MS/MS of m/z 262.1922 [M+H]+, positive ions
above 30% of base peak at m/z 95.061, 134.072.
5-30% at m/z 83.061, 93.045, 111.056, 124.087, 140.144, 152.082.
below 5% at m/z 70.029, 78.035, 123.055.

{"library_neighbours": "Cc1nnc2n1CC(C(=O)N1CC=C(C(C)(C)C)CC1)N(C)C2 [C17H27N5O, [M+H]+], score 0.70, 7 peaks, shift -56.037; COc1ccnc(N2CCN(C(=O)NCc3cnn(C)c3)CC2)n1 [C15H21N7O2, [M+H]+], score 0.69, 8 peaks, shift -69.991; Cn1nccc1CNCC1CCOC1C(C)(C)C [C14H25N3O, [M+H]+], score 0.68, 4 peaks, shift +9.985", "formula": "C15H23N3O", "fragments": "152.082 C7H10N3O+; 140.144 C9H18N+; 134.072 C7H8N3+; 124.087 C6H10N3+; 123.055 C6H7N2O+; 95.061 C5H7N2+; 93.045 C5H5N2+", "groups": "amide; pyrimidine; long alkyl chain", "smiles": "C1CCCCCCC1N(C)C(=O)c1ccnc(C)n1", "instrument": "Bruker timsTOF Pro 2", "collision_energy": "40 eV", "ccs": "167.4"}
